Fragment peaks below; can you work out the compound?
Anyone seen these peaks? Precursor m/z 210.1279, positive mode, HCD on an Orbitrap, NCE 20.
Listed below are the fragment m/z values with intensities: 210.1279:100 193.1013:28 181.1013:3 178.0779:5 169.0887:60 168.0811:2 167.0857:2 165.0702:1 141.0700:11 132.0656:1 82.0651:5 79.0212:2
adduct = [M+H]+
neutral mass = 209.1204
precursor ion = C15H16N+
fragments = 193.1013 C15H13+; 169.0887 C12H11N+; 141.0700 C11H9+
neutral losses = H3N (ammonia) to 193.1013
formula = C15H15N
groups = secondary amine, benzene ring, piperidine, pyrrolidine
smiles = c1ccc2cc(C34CNCC3C4)ccc2c1
name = Centanafadine
